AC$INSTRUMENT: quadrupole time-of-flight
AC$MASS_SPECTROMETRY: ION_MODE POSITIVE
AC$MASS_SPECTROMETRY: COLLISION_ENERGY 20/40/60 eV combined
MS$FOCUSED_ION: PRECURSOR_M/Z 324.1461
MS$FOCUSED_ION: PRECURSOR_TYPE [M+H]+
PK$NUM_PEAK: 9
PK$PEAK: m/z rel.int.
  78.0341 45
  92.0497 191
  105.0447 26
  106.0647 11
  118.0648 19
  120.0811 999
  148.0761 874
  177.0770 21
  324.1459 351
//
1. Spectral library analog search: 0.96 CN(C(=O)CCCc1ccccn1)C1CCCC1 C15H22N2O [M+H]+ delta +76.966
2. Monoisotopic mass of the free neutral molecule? 323.1382
3. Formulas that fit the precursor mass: C17H17N5O2 (+1.9 ppm), C16H22ClN3O2 (-3.8 ppm), C12H17F4N5O (+5.9 ppm); 34 CHNOPSFCl formulas within 10 ppm
4. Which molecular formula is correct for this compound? C17H17N5O2
5. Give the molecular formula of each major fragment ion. 148.0761 C9H10NO+, 120.0811 C8H10N+, 92.0497 C6H6N+
6. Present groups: amide; pyridine
7. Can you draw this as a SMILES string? O=C(CCCc1ccccn1)NCc1nc(-c2ccccn2)no1
